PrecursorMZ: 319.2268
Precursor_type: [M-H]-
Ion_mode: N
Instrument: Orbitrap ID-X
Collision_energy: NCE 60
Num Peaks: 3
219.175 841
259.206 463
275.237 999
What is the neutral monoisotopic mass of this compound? 320.2351
Which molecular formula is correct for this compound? C20H32O3
Key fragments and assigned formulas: 275.237 C19H31O-; 259.206 C18H27O-; 219.175 C15H23O-
Which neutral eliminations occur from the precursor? CO2 (carbon dioxide) to 275.237; C2H4O2 (acetic acid) to 259.206
Detected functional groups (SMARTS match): carboxylic acid; ketone
Structure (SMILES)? CC1=C(CCC(C)CC(=O)O)C2(C)CCCC(C)(C)C2CC1=O
